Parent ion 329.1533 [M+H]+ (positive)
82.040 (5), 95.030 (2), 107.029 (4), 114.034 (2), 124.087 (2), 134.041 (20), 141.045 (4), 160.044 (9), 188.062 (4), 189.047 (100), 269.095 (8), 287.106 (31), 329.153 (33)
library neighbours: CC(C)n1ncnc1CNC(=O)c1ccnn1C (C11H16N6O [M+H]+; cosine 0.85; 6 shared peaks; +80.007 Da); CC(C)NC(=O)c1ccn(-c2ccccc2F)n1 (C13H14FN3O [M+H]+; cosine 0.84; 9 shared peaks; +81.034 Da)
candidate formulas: C16H17FN6O (+3.8 ppm), C21H19F3 (+6.5 ppm), C15H24F4OS (-7.2 ppm); 50 CHNOPSFCl formulas within 10 ppm
formula: C16H17FN6O
neutral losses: C3H6 (propene) to 287.106
smiles: CC(C)n1cnnc1CNC(=O)c1ccn(-c2cccc(F)c2)n1
instrument: Bruker timsTOF Pro 2
collision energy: 20/40/60 eV combined
ccs: 183.6
